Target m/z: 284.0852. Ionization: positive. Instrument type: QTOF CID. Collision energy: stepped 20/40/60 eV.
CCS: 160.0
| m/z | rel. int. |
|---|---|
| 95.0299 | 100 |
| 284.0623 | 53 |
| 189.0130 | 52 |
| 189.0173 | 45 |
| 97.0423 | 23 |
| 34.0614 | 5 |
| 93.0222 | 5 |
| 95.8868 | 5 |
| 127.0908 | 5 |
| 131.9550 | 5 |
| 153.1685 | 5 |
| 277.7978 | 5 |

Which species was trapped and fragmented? [M+H-H2O]+
Formula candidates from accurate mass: C14H17ClFNO3 (+1.3 ppm), C16H16NO3P (+5.7 ppm), C8H20N3O5PS (+7.8 ppm); 45 CHNOPSFCl formulas within 10 ppm
Molecular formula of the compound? C14H17ClFNO3
Assign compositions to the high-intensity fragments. 95.0299 C6H4F+
The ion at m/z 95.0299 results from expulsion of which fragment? C8H12ClNO2
Putative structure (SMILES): CC(C)C(C)(CC(=O)O)NC(=O)c1ccc(Cl)c(F)c1
Any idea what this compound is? 3-[(4-chloro-3-fluorophenyl)formamido]-3,4-dimethylpentanoic acid
